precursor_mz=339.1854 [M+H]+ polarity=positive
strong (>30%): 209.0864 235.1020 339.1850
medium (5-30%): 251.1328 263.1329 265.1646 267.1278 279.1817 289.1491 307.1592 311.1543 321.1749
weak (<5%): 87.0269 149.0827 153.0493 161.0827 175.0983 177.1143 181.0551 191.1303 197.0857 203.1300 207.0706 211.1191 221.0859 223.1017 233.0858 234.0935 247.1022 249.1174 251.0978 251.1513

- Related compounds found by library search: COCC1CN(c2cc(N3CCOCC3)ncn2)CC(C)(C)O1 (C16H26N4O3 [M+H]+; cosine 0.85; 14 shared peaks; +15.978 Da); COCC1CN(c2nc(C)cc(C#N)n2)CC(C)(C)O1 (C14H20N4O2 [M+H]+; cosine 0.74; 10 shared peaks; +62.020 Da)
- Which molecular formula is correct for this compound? C16H26N4O2S
- Which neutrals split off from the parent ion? H2O (water) to 321.1749
- Functional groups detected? methoxy, thioether, morpholine, pyrimidine
- Putative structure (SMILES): COCC1CN(c2cc(N3CCSCC3)ncn2)CC(C)(C)O1
- MS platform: Bruker timsTOF Pro 2
- Collision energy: 40 eV
- Collision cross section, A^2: 184.7
